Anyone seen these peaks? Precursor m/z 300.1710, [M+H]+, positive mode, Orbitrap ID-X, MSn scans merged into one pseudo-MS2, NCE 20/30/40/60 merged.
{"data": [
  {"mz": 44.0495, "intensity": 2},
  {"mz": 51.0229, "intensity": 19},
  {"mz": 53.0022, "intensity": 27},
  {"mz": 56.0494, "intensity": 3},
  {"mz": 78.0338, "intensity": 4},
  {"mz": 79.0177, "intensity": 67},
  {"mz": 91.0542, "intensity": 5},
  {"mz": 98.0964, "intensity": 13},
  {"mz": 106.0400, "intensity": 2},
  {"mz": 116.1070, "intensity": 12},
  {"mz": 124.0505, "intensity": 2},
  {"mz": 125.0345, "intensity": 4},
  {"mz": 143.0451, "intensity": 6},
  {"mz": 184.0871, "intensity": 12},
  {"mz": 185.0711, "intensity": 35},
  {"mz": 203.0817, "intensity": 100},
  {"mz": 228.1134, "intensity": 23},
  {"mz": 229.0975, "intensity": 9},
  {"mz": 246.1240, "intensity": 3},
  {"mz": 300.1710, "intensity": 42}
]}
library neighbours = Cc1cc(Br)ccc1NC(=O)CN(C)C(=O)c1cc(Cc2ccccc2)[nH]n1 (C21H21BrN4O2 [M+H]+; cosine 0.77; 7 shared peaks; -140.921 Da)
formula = C17H21N3O2
fragments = 228.1134 C13H14N3O+; 203.0817 C11H11N2O2+; 185.0711 C11H9N2O+; 184.0871 C11H10N3+; 98.0964 C6H12N+; 79.0177 C5H3O+; 53.0022 C3HO+; 51.0229 C4H3+
smiles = CCC1CN(C(=O)c2cc(Cc3ccccc3)[nH]n2)CCO1
